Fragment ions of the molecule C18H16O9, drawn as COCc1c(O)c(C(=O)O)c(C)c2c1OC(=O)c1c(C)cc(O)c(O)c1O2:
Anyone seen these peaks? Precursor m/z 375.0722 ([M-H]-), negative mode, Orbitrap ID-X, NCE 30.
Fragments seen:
m/z 135.0453 <19> = C8H7O2-, 137.0245 <100> = C7H5O3-, 163.0038 <7> = C8H3O4-, 179.0349 <56> = C9H7O4-, 191.0348 <2> = C10H7O4-, 245.0445 <10>, 255.0654 <11> = C15H11O4-, 271.0601 <4> = C15H11O5-, 281.0442 <6> = C16H9O5-, 284.0314 <4> = C15H8O6-, 299.0545 <57> = C16H11O6-, 343.0439 <5> = C17H11O8-
